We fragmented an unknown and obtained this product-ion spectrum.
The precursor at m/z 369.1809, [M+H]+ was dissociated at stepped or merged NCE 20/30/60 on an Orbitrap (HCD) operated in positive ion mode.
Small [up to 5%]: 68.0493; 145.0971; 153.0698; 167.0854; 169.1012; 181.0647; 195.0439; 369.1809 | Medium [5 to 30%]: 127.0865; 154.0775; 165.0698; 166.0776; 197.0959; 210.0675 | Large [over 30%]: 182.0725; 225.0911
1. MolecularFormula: C21H24N2O4
2. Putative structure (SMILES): COc1ccc(-c2ccccc2C)c(C(=O)N2CC(O)C(CC(N)=O)C2)c1
